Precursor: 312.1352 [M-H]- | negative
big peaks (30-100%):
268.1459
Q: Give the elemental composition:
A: C17H19N3O3
Q: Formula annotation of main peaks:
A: 268.1459 C16H18N3O-
Q: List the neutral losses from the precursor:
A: CO2 (carbon dioxide) to 268.1459
Q: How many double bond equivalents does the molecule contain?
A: 10
Q: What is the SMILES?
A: Cn1nccc1C(NC(=O)C1CCc2ccccc2C1)C(=O)O
Q: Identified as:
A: 2-(1-methyl-1H-pyrazol-5-yl)-2-[(1,2,3,4-tetrahydronaphthalen-2-yl)formamido]acetic acid
Q: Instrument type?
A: Bruker timsTOF Pro 2
Q: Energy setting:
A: 20 eV
Q: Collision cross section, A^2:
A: 268.2
